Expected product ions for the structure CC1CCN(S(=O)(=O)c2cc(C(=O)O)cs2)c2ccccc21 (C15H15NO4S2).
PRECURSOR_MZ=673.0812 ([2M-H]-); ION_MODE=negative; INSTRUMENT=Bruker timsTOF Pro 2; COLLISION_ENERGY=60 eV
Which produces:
80.9805 = 66 = C4HS-
80.9857 = 31
146.0982 = 999 = C10H12N-
210.0570 = 60
210.0602 = 76 = C10H12NO2S-
